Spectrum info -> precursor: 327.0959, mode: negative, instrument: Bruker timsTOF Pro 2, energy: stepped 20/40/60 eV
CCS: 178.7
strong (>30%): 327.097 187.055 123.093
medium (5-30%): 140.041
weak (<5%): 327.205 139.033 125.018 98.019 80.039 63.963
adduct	[M-H]-
formula	C13H20N4O2S2
groups	sulfonamide, imidazole, thiazole
smiles	CC(C)Cn1cnc(S(=O)(=O)Nc2nc(C(C)C)cs2)c1
